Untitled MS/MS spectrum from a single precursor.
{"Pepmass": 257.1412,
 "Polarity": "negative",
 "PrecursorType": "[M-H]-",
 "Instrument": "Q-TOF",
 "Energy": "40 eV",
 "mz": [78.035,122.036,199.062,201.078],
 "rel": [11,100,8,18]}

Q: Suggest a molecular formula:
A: C14H18N4O
Q: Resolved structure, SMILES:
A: Cc1cc(NC(=O)c2cccnc2)n(C(C)(C)C)n1
